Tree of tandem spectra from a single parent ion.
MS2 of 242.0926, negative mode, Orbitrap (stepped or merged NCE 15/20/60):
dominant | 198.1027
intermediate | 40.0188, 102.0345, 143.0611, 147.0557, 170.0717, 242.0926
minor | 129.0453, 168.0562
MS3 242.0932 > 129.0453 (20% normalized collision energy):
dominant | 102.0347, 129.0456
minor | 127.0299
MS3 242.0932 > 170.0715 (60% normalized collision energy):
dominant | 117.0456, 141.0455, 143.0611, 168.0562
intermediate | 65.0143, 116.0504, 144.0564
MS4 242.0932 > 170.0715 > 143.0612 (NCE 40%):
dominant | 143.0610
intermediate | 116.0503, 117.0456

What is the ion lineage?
C13H12N3O2- -(C5H7NO2)-> C8H5N2-
C13H12N3O2- -(C3H4O2)-> C10H8N3- -(CHN)-> C9H7N2-
1. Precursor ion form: [M-H]-
2. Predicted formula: C13H13N3O2
3. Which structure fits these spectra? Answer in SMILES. O=C(O)C1CCCN1c1ncnc2ccccc12
